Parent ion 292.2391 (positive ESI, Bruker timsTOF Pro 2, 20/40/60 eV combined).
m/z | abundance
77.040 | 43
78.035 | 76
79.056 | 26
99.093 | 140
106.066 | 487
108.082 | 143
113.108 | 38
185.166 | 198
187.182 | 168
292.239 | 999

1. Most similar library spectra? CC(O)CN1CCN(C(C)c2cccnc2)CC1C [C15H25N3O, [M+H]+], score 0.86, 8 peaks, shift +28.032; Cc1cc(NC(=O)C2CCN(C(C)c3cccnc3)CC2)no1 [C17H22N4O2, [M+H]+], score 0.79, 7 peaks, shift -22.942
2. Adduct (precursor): [M+H]+
3. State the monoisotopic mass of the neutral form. 291.2311
4. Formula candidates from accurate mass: C17H29N3O (+2.6 ppm), C15H34NO2P (-3.1 ppm), C16H34ClNO (-3.7 ppm), C10H26FN9 (+7.9 ppm), C14H33N3OS (-9.0 ppm); 6 CHNOPSFCl formulas within 10 ppm
5. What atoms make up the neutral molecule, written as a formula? C17H29N3O
6. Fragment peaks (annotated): 187.182 C10H23N2O+, 185.166 C10H21N2O+, 108.082 C7H10N+, 106.066 C7H8N+, 99.093 C5H11N2+
7. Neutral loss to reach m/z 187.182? C7H7N
8. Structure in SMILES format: C1CN(C(C)c2cccnc2)CCN1CC(O)C(C)(C)C
